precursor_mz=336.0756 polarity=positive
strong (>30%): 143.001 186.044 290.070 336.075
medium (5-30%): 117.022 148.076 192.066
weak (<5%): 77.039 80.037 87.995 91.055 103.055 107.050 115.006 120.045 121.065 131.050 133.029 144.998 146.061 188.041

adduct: [M+H]+
formula: C15H14ClN3O4
fragments: 290.070 C14H13ClN3O2+; 192.066 C10H10NO3+; 186.044 C7H9ClN3O+; 148.076 C9H10NO+; 143.001 C5H4ClN2O+
diagnostic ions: 91.055 = benzyl/tropylium
smiles: Cn1ncc(Cl)c1C(=O)N1CCOc2ccccc2C1C(=O)O
instrument: Bruker timsTOF Pro 2
collision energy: 20/40/60 eV combined
ccs: 171.4
